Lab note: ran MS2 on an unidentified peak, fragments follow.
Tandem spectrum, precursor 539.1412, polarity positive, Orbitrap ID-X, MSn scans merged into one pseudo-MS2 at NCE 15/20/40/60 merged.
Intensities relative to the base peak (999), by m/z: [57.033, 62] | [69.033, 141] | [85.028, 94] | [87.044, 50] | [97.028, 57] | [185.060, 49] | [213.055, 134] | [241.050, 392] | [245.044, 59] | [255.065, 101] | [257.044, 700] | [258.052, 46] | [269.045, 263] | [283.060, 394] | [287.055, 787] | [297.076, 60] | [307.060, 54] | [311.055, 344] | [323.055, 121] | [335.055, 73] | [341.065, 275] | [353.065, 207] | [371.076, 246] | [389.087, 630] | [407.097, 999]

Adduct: [M+H]+
Neutral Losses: C5H8O4 (an anhydropentose) to 407.097
Formula: C24H26O14
Class: Organoheterocyclic compounds / Benzopyrans
Smiles: O=c1c2cc(O)ccc2oc2cc(O)c(C3OC(CO)C(O)C(O)C3OC3OCC(O)(CO)C3O)c(O)c12
Name: Sibiricaxanthone B
